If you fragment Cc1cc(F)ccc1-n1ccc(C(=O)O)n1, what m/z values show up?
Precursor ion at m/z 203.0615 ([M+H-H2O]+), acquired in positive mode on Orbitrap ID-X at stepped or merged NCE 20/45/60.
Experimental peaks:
160.0427 100 C9H5FN2+
148.0553 42
135.0475 24
133.0318 22
108.0364 19 C7H5F+
109.0443 15 C7H6F+
146.0394 13 C9H5FN+
83.0289 13
121.0444 10
129.0447 9
